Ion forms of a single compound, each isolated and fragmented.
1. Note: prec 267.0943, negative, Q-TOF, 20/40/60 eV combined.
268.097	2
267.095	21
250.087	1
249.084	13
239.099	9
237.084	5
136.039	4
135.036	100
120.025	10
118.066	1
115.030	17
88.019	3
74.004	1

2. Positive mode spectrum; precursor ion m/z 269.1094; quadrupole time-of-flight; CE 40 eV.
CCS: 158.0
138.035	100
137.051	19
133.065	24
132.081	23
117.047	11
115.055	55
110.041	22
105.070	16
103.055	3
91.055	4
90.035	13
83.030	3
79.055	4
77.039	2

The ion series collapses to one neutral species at 268.1016 from 267.0943 as [M-H]-, 268.1021 from 269.1094 as [M+H]+.
Determine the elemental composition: C16H13FN2O
Main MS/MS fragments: from the [M-H]- precursor, 249.084 C16H10FN2-; 239.099 C15H12FN2-; 135.036 C7H4FN2-; 120.025 C7H3FN-; 115.030 C7H3N2-
Enter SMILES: N#Cc1c(F)cccc1NC1c2ccccc2CC1O
